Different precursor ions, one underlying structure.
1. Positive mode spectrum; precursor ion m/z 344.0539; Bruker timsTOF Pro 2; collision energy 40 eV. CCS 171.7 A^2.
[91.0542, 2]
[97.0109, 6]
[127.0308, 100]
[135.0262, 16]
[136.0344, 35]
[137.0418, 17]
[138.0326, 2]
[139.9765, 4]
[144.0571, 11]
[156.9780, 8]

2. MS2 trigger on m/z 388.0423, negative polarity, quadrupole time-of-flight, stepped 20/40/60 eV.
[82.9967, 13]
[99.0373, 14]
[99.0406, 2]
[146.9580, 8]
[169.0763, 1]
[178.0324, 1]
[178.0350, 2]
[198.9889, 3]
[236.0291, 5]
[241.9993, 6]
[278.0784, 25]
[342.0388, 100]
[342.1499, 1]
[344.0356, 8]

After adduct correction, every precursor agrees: 343.0466 from 344.0539 as [M+H]+; 343.0441 from 388.0423 as [M+HCOO]-.
Suggest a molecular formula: C13H14FN3O3S2. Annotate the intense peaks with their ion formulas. from the [M+HCOO]- precursor, 342.0388 C13H13FN3O3S2-; 146.9580 C4H3O2S2-; 99.0373 C4H4FN2-. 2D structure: Cc1[nH]nc(C(=O)NC2CC(C)S(=O)(=O)c3sccc32)c1F.
